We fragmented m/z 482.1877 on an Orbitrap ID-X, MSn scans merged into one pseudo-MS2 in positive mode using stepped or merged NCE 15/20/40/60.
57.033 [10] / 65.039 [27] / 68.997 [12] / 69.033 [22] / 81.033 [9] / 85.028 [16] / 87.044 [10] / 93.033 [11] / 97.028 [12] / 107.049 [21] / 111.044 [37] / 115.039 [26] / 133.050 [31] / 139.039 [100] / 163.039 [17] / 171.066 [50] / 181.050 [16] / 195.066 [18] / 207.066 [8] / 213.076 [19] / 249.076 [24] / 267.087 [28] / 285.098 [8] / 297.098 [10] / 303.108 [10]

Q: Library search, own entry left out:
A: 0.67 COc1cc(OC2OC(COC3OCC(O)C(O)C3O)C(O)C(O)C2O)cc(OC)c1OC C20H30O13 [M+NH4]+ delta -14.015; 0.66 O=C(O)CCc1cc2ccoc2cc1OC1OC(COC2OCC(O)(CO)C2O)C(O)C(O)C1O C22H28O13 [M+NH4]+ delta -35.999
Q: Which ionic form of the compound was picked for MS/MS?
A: [M+NH4]+
Q: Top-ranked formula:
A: C19H28O13
Q: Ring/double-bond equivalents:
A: 6
Q: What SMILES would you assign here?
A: COc1cc(OC2OC(COC3OCC(O)(CO)C3O)C(O)C(O)C2O)cc(OC)c1O
